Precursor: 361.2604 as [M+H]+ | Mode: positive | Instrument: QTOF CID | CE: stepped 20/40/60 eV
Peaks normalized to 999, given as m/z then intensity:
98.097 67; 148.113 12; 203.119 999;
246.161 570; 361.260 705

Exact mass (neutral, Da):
360.2525
Can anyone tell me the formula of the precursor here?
C20H33N4O2+
Which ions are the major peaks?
246.161 C14H20N3O+; 203.119 C12H15N2O+; 98.097 C6H12N+
Deduce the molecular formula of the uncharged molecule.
C20H32N4O2
Note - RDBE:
7
Predicted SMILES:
CC1CCN(c2ccc(C(=O)NCCN3CCOCC3(C)C)cn2)CC1
